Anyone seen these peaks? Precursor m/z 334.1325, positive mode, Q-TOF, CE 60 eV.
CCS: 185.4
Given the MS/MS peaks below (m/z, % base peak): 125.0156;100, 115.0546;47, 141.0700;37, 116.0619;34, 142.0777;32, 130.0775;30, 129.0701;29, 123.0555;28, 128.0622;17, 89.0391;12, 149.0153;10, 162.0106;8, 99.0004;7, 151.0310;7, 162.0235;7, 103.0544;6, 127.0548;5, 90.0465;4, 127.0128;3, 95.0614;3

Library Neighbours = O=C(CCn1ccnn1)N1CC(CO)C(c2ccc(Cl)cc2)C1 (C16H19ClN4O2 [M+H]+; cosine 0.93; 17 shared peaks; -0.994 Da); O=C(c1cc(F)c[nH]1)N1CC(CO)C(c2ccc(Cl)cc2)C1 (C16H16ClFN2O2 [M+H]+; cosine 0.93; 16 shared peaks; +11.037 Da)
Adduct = [M+H]+
Neutral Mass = 333.1244
Candidate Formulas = C13H21FN3O4P (-0.4 ppm), C9H22Cl2FN7O (+1.6 ppm), C17H20ClN3O2 (+2.5 ppm), C9H24ClN5O4S (+4.4 ppm), C15H24FNO2S2 (+5.9 ppm); 59 CHNOPSFCl formulas within 10 ppm
Formula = C17H20ClN3O2
Diagnostic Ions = 125.0156 = chlorobenzyl
Groups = amide; alcohol; benzene ring; pyrrolidine; pyrazole; aryl chloride
Smiles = Cc1cnn(C)c1C(=O)N1CC(CO)C(c2ccc(Cl)cc2)C1
